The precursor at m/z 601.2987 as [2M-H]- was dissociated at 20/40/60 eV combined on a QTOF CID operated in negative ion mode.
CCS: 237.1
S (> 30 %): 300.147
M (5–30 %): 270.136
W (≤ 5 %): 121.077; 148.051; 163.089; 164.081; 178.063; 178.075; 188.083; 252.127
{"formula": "C15H19N5O2", "smiles": "C1CC(NC(=O)c2cc(C)nnc2CC)C(c2ccn[nH]2)O1", "name": "3-ethyl-6-methyl-N-[(2S,3S)-2-(1H-pyrazol-5-yl)oxolan-3-yl]pyridazine-4-carboxamide"}
